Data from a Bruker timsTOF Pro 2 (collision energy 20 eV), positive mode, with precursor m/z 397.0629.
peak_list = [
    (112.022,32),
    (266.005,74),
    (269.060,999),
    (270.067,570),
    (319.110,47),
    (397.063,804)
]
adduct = [M+H]+
neutral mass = 396.0547
precursor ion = C17H18ClN2O5S+
fragments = 269.060 C11H13N2O4S+; 266.005 C12H9ClNO2S+; 112.022 C5H6NS+
formula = C17H17ClN2O5S
rdbe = 10
groups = carboxylic acid, amide, benzene ring, morpholine, thiazole, aryl chloride
smiles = Cc1nc(COc2ccc(Cl)cc2)sc1C(=O)N1CCOC(C(=O)O)C1
